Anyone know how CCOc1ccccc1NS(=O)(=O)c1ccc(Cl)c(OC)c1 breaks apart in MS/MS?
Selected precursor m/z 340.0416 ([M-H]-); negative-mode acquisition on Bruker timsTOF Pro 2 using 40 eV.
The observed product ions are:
204.973;100 | 232.017;50 | 111.001;38 | 125.987;19 | 141.011;17 | 196.040;17 | 246.034;16 | 231.008;13 | 141.983;8 | 309.993;4
